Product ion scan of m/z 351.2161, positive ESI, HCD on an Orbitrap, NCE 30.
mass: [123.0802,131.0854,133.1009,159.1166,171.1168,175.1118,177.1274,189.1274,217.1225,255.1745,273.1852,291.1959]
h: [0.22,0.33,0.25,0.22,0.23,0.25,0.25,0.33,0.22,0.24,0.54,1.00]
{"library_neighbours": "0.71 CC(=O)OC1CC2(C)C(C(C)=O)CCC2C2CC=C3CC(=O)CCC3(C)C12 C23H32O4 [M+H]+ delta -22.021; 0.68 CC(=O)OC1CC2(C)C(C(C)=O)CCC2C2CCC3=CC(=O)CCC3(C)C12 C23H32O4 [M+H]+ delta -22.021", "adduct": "[M+H]+", "formula": "C20H30O5", "smiles": "O=C1CCC(CCCCC(CCC(=O)O)OC(C)=O)=C1CC=CCC", "name": "4-acetyloxy-8-(3-oxo-2-pent-2-enylcyclopenten-1-yl)octanoic acid"}
